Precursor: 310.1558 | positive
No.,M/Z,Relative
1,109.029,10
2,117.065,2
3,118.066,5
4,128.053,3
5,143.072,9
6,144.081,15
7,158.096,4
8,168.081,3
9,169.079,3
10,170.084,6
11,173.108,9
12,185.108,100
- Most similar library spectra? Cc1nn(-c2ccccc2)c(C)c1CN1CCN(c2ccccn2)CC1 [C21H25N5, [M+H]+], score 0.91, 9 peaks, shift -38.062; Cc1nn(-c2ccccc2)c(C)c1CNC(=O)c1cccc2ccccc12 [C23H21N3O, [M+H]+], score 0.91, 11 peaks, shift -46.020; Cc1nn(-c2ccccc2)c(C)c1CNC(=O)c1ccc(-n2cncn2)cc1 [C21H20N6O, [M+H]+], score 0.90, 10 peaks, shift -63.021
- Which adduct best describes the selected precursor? [M+H]+
- What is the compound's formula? C18H19N3O2
- Precursor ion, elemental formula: C18H20N3O2+
- Top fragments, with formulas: 185.108 C12H13N2+, 173.108 C11H13N2+, 109.029 C6H5O2+
- Elucidated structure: Cc1ccc(C(=O)NCc2c(C)nn(-c3ccccc3)c2C)o1
- Instrument: Bruker timsTOF Pro 2
- Which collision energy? 40 eV
- CCS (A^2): 179.1
